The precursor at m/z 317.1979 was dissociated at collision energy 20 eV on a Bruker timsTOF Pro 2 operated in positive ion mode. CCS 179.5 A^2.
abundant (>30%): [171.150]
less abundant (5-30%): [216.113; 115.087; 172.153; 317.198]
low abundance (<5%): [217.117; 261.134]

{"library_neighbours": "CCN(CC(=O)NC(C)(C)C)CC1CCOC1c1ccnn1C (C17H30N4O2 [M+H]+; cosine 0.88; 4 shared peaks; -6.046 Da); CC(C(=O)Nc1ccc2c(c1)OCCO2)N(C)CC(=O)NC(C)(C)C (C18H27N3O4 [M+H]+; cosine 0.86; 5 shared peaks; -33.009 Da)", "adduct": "[M+H]+", "candidate_formulas": "C8H26FN8O2P (+1.9 ppm), C17H24N4O2 (+2.2 ppm), C16H29ClN2O2 (-3.6 ppm), C11H26F2N4O4 (-5.0 ppm); 18 CHNOPSFCl formulas within 10 ppm", "formula": "C17H24N4O2", "fragments": "216.113 C12H14N3O+; 171.150 C9H19N2O+; 115.087 C5H11N2O+", "smiles": "CC(C(=O)Nc1ccccc1C#N)N(C)CC(=O)NC(C)(C)C"}
